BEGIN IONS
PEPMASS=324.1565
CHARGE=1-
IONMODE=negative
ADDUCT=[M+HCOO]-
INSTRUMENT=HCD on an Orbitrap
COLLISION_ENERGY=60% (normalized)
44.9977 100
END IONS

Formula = C14H21N3O3
Smiles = C1CC(O)(CNC(=O)c2ccc(N(C)C)nc2)CCO1
